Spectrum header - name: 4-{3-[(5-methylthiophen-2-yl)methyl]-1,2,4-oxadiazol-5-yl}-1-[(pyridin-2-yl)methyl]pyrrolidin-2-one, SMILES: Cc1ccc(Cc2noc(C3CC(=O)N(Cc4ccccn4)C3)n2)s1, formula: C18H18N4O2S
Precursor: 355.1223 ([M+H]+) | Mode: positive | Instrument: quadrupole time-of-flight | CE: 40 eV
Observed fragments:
strong (>30%): 111.027 [C6H7S+]
medium (5-30%): 92.050 [C6H6N+] 203.082
weak (<5%): 77.040 [C6H5+] 78.047 121.077 [C7H9N2+]
Ion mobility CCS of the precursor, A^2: 176.1
